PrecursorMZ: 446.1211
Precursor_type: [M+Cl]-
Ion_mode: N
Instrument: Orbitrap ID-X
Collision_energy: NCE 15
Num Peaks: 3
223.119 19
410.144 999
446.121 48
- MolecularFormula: C18H20F3N5O3
- Give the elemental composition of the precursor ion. C18H20ClF3N5O3-
- Inferred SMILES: c1cc(NC(=O)N2CCN(c3cc(OC)nc(OC)n3)CC2)cc(C(F)(F)F)c1
